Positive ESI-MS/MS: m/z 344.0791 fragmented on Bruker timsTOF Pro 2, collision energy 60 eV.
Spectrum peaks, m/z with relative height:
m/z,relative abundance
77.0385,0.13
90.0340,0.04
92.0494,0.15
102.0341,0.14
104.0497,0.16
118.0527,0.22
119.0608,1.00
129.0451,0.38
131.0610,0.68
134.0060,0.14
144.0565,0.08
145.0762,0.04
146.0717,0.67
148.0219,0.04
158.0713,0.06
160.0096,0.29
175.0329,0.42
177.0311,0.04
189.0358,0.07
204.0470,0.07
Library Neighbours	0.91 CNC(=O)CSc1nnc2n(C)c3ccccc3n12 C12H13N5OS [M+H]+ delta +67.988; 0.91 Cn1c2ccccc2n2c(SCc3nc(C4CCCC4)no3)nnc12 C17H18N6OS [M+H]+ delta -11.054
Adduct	[M+H]+
Neutral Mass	343.0715
Candidate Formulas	C13H12F3N5OS (+1.0 ppm), C10H18F5NO2S2 (+5.6 ppm), C8H18F4N3O3PS (-7.1 ppm), C10H16F3N5OS2 (-8.8 ppm), C17H14ClF4N (-9.5 ppm); 89 CHNOPSFCl formulas within 10 ppm
Formula	C13H12F3N5OS
Precursor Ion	C13H13F3N5OS+
Fragments	77.0385 C6H5+
Diagnostic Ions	77.0385 = phenyl
Smiles	Cn1c2ccccc2n2c(SCC(=O)NCC(F)(F)F)nnc12
